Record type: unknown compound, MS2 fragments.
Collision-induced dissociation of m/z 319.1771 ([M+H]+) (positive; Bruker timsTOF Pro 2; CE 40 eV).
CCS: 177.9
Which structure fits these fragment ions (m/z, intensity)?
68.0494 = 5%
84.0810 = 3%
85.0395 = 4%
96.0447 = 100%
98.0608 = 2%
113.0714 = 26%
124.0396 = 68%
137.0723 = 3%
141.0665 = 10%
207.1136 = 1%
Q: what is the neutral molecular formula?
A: C16H22N4O3
Q: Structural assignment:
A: CCn1cc(OC2CCCC2NC(=O)c2oc(C)nc2C)cn1
